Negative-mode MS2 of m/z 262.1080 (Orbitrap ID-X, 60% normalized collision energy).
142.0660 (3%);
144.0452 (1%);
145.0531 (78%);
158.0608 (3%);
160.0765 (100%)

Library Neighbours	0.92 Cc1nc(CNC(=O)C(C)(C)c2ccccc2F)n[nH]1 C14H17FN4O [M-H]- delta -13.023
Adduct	[M-H]-
Formula	C14H17NO4
Rdbe	7
Groups	carboxylic acid, lactam, alcohol, benzene ring
Smiles	CC(O)(CN1C(=O)C(C)(C)c2ccccc21)C(=O)O
